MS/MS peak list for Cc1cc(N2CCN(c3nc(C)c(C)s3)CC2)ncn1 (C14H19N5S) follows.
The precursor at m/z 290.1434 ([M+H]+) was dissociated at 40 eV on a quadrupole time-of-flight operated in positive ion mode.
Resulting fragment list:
m/z: 87.0268 92.0482 95.0604 109.0768 136.0873 137.0697 139.0349 155.0629 162.1022 162.1058 181.0772 181.0810
relative abundance: 132 46 63 360 999 55 49 104 135 63 136 471
Ion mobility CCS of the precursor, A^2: 174.3
